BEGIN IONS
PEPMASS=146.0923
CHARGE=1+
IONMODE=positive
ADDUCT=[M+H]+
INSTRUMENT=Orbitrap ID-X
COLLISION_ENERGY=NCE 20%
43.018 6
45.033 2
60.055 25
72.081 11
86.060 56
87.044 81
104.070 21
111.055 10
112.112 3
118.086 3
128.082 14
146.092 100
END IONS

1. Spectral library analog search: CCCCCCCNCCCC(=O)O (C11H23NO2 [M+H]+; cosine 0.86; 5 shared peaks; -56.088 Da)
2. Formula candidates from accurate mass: C5H11N3O2 (-0.7 ppm)
3. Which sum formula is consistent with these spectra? C5H11N3O2
4. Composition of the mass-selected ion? C5H12N3O2+
5. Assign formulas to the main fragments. 87.044 C4H7O2+, 86.060 C4H8NO+, 60.055 CH6N3+
6. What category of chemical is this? Organic acids and derivatives > Carboxylic acids and derivatives > Amino acids, peptides, and analogues
7. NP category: Amino acids and Peptides > Small peptides
8. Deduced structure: NC(N)=NCCCC(=O)O
9. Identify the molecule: 4-Guanidinobutyric acid
10. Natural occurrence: Arctium lappa
